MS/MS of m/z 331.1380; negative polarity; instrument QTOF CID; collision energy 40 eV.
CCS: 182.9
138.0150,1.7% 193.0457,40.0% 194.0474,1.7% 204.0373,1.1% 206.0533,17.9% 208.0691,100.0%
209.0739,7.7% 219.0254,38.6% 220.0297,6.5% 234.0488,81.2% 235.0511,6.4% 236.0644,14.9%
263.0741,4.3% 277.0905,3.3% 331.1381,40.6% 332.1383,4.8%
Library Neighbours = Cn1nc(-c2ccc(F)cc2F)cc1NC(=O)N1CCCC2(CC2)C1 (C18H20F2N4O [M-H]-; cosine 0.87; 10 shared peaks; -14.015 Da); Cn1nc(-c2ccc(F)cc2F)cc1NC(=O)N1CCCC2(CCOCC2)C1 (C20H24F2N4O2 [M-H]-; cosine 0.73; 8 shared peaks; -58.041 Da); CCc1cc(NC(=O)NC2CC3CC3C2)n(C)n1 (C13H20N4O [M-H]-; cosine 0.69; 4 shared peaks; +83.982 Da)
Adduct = [M-H]-
Formula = C17H18F2N4O
Fragments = 234.0488 C11H6F2N3O-; 208.0691 C10H8F2N3-; 206.0533 C10H6F2N3-
Groups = urea, benzene ring, piperidine, pyrazole, aryl fluoride
Smiles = c1c(-c2cc(F)cc(F)c2)nn(C)c1NC(=O)N1CCCC2CC21
